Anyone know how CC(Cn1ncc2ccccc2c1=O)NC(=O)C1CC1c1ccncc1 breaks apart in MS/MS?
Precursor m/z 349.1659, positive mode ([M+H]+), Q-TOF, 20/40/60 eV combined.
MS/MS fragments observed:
349.1665,"100" "C20H21N4O2+"
187.0871,"97" "C11H11N2O+"
146.0604,"67" "C9H8NO+"
118.0655,"35" "C8H8N+"
117.0578,"22" "C8H7N+"
204.1139,"21" "C11H14N3O+"
91.0550,"21" "C7H7+"
203.1183,"15" "C12H15N2O+"
120.0813,"8" "C8H10N+"
159.0559,"8" "C9H7N2O+"
132.0449,"6" "C8H6NO+"
CCS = 189.2
